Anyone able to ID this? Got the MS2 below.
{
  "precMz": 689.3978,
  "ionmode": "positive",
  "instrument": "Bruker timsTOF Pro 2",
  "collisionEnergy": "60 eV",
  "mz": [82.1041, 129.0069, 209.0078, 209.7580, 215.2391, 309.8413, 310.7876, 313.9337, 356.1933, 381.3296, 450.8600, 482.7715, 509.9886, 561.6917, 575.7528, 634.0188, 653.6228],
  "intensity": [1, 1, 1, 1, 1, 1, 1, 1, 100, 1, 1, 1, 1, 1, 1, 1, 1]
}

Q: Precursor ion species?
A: [2M+Na]+
Q: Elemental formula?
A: C18H27N3O3
Q: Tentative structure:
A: CC(=O)NC(C)C1CCN(C(=O)c2oc(CC3CC3)nc2C)CC1
